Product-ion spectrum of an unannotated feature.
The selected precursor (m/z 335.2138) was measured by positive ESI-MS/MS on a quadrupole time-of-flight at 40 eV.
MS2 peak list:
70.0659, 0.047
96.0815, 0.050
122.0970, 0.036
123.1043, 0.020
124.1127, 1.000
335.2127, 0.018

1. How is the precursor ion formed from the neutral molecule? [M+H]+
2. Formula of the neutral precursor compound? C19H27FN2O2
3. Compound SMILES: Fc1ccc(OCC2CCCO2)c(NC2CCN3CCCC3C2)c1
